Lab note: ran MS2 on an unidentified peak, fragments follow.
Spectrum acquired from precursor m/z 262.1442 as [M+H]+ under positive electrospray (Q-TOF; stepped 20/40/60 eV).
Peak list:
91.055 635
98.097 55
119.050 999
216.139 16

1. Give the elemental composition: C15H19NO3
2. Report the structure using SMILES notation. Cc1ccccc1C(=O)NC1(C(=O)O)CCCCC1
